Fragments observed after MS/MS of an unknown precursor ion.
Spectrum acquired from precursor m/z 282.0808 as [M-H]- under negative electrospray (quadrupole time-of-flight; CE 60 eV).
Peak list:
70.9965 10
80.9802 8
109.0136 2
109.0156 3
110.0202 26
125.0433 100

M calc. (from [M-H]-): 282.0808 + 1.0073 = 283.0881 Da
A 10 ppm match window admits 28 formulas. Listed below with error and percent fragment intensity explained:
C13H17NO4S +0.9 ppm, 98%
C11H19F2NOS2 +1.6 ppm, 100%
C10H18FNO5S -3.2 ppm, 100%
C7H18N5O3PS +4.5 ppm, 100%
C14H18FNS2 +5.7 ppm, 100%
Candidates C13H17NO4S and C14H18FNS2 share identical fragment coverage; final call C13H17NO4S (+0.9 ppm, RDBE 6).
Product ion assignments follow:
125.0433 C7H9S-, loss of C6H7NO4
110.0202 C6H6S-, loss of C7H10NO4
109.0156 C5H3NO2-, loss of C8H13O2S
Suggested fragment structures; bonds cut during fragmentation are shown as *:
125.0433 *c1cc(C)c(CC)s1
Hit: 4-(5-ethyl-4-methylthiophene-2-carbonyl)morpholine-3-carboxylic acid, C13H17NO4S, CCc1sc(C(=O)N2CCOCC2C(=O)O)cc1C
